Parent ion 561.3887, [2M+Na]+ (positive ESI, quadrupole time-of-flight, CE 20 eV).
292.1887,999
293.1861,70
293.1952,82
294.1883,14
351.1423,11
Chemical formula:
C15H27NO3
